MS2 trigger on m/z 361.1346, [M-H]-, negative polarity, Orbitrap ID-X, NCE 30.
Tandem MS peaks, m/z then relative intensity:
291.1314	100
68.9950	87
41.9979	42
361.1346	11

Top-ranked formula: C14H20F6N2O2. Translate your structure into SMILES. C(F)(F)(F)C(=O)NC1CC(C)(C)CC(C)(CNC(=O)C(F)(F)F)C1.
